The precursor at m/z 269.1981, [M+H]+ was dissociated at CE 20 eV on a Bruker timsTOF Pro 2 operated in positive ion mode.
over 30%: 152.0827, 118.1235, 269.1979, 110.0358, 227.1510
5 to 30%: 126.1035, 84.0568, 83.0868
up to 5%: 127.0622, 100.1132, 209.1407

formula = C13H24N4O2
smiles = CC(C)CC(CO)NC(=O)Nc1ccnn1C(C)C
name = 3-(1-hydroxy-4-methylpentan-2-yl)-1-[1-(propan-2-yl)-1H-pyrazol-5-yl]urea
